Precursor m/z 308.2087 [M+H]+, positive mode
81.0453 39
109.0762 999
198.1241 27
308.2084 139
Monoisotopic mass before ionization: 307.2008
Candidate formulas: C12H26FN5O3 (-1.8 ppm), C15H25N5O2 (+1.9 ppm), C14H29NO6 (+6.3 ppm), C12H29N5O2S (-9.0 ppm); 10 CHNOPSFCl formulas within 10 ppm
Suggest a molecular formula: C15H25N5O2
Formula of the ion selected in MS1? C15H26N5O2+
Give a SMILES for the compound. N1(C(=O)N2CCN(Cc3cnn(CC)c3)CC2)CCOCC1
Which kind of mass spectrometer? Bruker timsTOF Pro 2
CE: 20 eV
Collision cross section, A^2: 174.4
